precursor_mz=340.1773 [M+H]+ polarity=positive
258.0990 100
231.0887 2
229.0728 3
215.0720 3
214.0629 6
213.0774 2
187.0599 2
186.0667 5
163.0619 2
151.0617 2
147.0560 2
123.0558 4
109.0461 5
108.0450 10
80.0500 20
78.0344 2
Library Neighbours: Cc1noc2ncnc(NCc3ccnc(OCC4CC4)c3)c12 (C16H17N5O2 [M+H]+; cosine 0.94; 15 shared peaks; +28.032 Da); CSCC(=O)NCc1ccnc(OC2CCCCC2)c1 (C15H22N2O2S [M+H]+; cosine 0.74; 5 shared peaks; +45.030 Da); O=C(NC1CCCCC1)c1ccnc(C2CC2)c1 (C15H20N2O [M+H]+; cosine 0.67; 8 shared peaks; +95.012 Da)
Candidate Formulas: C18H21N5O2 (+1.5 ppm), C13H22ClN9 (+4.0 ppm), C15H27F2NO3S (+6.1 ppm), C11H26N5O5P (+8.5 ppm), C15H25N5O2S (-8.5 ppm); 34 CHNOPSFCl formulas within 10 ppm
Formula: C18H21N5O2
Precursor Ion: C18H22N5O2+
Fragments: 258.0990 C12H12N5O2+; 123.0558 C6H7N2O+; 108.0450 C6H6NO+; 80.0500 C5H6N+
Smiles: Cc1noc2ncnc(NCc3ccnc(OC4CCCCC4)c3)c12
Instrument: Bruker timsTOF Pro 2
Collision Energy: 20/40/60 eV combined
Ccs: 185.0
